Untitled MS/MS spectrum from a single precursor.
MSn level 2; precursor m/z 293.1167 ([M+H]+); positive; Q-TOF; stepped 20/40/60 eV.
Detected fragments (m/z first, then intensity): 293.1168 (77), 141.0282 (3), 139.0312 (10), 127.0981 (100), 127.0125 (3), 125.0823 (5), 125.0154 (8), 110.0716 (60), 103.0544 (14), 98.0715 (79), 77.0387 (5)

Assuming [M+H]+, what neutral mass results? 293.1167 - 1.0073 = 292.1094 Da.
39 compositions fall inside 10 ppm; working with C14H17ClN4O (+1.1 ppm; RDBE 8).
My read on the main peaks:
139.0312 C8H8Cl+, loss of C6H10N4O
127.0981 C5H11N4+, loss of C9H7ClO
110.0716 C5H8N3+, loss of C9H10ClNO
103.0544 C8H7+, loss of C6H11ClN4O
98.0715 C4H8N3+, loss of C10H10ClNO
Substructure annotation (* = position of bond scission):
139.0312 *CCc1cccc(Cl)c1
127.0981 *NCc1nnc(C)n1C
110.0716 *Cc1nnc(C)n1C
103.0544 *CCc1cccc(*)c1
The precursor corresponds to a C14H17ClN4O species with structure Cc1nnc(CNC(=O)CCc2cccc(Cl)c2)n1C.
